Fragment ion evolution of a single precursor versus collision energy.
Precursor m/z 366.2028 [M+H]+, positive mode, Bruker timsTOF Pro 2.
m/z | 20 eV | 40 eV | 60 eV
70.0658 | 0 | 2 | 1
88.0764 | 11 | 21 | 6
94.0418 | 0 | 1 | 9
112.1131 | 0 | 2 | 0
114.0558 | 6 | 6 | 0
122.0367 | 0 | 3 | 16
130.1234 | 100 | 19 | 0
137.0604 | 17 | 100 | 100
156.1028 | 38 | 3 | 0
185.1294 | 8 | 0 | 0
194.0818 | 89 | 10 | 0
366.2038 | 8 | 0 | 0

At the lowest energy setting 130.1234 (C7H16NO+) is the base peak; at the highest, 137.0604 (C8H9O2+) is.
fragments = 194.0818 C10H12NO3+; 156.1028 C8H14NO2+; 137.0604 C8H9O2+; 130.1234 C7H16NO+; 88.0764 C4H10NO+
formula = C18H27N3O5
smiles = COc1cc(CNC(=O)N2CCC(C)OC(C)C2)ccc1OCC(N)=O
